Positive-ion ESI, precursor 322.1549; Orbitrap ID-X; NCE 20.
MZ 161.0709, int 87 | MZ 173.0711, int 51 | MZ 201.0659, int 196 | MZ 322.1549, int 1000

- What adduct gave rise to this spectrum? [M+H]+
- What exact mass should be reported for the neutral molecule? 321.1477
- Which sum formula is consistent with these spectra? C19H19N3O2
- Precursor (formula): C19H20N3O2+
- Key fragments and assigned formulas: 201.0659 C11H9N2O2+, 173.0711 C10H9N2O+, 161.0709 C9H9N2O+
- Which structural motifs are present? amide; benzene ring; pyrimidine
- Top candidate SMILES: CCc1ccccc1NC(=O)COc1nc(C)nc2ccccc12
